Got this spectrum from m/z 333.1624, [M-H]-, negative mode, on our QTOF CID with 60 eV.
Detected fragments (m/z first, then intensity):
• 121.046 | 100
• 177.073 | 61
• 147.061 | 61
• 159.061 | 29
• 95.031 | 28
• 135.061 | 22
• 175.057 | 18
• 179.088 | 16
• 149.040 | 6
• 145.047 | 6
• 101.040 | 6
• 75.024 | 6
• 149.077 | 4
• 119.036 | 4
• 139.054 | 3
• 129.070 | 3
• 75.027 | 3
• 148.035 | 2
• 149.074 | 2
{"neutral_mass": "334.1693", "precursor_ion": "C18H22FN2O3-", "formula": "C18H23FN2O3", "smiles": "CN1CC(C(=O)NCC2(c3cccc(F)c3)CCOCC2)CC1=O"}
